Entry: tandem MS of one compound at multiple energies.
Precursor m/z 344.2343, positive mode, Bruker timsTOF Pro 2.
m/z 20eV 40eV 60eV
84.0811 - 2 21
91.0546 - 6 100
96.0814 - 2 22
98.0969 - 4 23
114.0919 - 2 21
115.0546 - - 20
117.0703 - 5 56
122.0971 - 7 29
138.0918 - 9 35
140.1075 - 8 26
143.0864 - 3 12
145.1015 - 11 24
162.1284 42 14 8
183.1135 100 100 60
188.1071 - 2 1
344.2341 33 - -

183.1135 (C9H15N2O2+) dominates at low energy and 91.0546 (C7H7+) at high energy.
ADDUCT	[M+H]+
FRAGMENTS	183.1135 C9H15N2O2+, 162.1284 C11H16N+, 145.1015 C11H13+, 143.0864 C11H11+, 140.1075 C8H14NO+, 138.0918 C8H12NO+, 122.0971 C8H12N+, 117.0703 C9H9+
FORMULA	C20H29N3O2
SMILES	O=C(NCC1CN2CCCC2CO1)N1CCC(Cc2ccccc2)C1
